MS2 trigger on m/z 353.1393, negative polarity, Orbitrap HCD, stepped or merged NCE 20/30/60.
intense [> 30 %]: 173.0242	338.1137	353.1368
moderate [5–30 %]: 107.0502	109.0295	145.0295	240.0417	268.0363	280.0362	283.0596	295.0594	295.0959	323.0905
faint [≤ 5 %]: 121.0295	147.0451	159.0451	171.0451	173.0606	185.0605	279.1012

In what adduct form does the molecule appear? [M-H]-. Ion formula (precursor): C21H21O5-. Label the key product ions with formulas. 323.0905 C19H15O5-, 295.0959 C18H15O4-, 283.0596 C16H11O5-, 268.0363 C15H8O5-, 240.0417 C14H8O4-, 173.0242 C10H5O3-, 145.0295 C9H5O2-, 109.0295 C6H5O2-. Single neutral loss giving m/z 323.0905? C2H6. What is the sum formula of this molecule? C21H22O5. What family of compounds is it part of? Phenylpropanoids and polyketides / 2-arylbenzofuran flavonoids. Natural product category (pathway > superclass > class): Shikimates and Phenylpropanoids; Isoflavonoids; 2-arylbenzofurans. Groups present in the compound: phenol; methoxy; benzene ring; furan; prenyl. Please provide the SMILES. COc1cc2oc(-c3ccc(O)cc3O)cc2c(OC)c1CC=C(C)C. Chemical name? Gancaonin I.
